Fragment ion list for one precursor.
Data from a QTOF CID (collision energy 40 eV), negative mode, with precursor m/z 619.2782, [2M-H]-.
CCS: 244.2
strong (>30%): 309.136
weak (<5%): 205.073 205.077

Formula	C17H18N4O2
Smiles	O=C(c1ccc2nc[nH]c2n1)N(CCO)CCc1ccccc1
